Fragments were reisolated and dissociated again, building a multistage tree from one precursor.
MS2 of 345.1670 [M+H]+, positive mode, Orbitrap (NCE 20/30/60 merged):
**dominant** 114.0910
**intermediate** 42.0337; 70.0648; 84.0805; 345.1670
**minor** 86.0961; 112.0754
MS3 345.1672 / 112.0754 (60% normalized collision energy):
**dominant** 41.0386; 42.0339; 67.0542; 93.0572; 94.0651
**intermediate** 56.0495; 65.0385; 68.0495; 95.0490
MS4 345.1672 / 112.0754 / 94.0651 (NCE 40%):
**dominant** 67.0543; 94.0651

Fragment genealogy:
C16H21N6O3+, minus C10H11N5O2 gives C6H10NO+, minus H2O gives C6H8N+
Which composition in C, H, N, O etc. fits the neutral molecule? C16H20N6O3. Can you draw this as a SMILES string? NC(=O)c1ccc(C(=O)Nc2cnn(CCN3CCOCC3)c2)nc1.
